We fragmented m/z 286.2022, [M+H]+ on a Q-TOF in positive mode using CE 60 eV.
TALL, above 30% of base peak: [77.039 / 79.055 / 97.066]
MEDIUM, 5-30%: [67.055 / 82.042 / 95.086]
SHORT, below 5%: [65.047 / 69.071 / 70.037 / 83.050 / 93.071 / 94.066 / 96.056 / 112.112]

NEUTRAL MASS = 285.1940
PRECURSOR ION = C15H28NO4+
FRAGMENTS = 97.066 C6H9O+; 95.086 C7H11+; 79.055 C6H7+; 77.039 C6H5+; 67.055 C5H7+
FORMULA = C15H27NO4
RDBE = 3
GROUPS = amide, alcohol, methoxy
NAME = N-[(1R,2R)-2-hydroxycycloheptyl]-4-(methoxymethyl)oxane-4-carboxamide
SMILES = COCC1(C(=O)NC2CCCCCC2O)CCOCC1
